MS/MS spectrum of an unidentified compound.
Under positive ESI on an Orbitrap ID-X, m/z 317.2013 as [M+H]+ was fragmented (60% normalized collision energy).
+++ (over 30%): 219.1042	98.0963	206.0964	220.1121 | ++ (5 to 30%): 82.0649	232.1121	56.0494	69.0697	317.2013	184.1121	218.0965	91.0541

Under [M+H]+, neutral M equals 317.2013 - 1.0073 = 316.1940 Da.
Candidates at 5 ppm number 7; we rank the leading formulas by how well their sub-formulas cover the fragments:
C22H24N2 +0.2 ppm, 100%
C14H25F5N2 +0.7 ppm, 88%
C12H22F2N8 +1.5 ppm, 75%
C19H25FN2O -3.4 ppm, 42%
Record: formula C22H24N2; mass accuracy +0.2 ppm; RDBE 12; chosen by fragment support.
Main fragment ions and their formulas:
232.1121 C17H14N+, loss of C5H11N
220.1121 C16H14N+, loss of C6H11N
219.1042 C16H13N+, loss of C6H12N
206.0964 C15H12N+, loss of C7H13N
184.1121 C13H14N+, loss of C9H11N
98.0963 C6H12N+, loss of C16H13N
82.0649 C5H8N+, loss of C17H17N
69.0697 C5H9+, loss of C17H16N2
56.0494 C3H6N+, loss of C19H19N
Matched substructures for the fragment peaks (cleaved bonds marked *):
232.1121 *CCc1cc(-c2ccccc2)nc2ccccc12
220.1121 *Cc1cc(-c2ccccc2)nc2ccccc12
219.1042 *Cc1cc(-c2ccccc2)nc2ccccc12
206.0964 *c1cc(-c2ccccc2)nc2ccccc12
Likely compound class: Quinolines and derivatives / Phenylquinolines
Pretty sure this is Pipequaline, C22H24N2, SMILES c1ccc(-c2cc(CCC3CCNCC3)c3ccccc3n2)cc1.
